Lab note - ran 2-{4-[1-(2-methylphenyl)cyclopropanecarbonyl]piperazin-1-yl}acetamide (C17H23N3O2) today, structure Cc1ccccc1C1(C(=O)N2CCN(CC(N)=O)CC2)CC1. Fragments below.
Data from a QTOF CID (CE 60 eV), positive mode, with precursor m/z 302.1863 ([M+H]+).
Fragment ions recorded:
M/Z	relative abundance
65.039	2
91.055	100
103.054	4
115.055	14
116.062	26
128.062	5
129.071	11
131.086	16
